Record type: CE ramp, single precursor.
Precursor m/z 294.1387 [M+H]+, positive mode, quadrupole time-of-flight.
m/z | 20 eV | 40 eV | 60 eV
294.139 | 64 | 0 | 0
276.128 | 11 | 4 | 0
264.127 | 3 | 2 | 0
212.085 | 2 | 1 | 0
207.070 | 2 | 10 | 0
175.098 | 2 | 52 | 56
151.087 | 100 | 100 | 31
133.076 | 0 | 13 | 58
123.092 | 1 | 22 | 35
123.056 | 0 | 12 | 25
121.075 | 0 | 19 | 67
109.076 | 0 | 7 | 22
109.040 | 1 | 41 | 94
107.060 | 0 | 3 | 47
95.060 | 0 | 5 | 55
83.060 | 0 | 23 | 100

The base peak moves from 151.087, C8H11N2O+, at the lowest energy to 83.060, C4H7N2+, at the highest.
1. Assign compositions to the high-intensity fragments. 276.128 C13H18N5S+; 151.087 C8H11N2O+; 133.076 C8H9N2+; 123.092 C7H11N2+; 123.056 C6H7N2O+; 121.075 C7H9N2+; 109.076 C6H9N2+; 109.040 C5H5N2O+
2. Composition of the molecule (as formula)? C13H19N5OS
3. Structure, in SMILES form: CC(C)c1nsc(NC2CCOC2c2nccn2C)n1
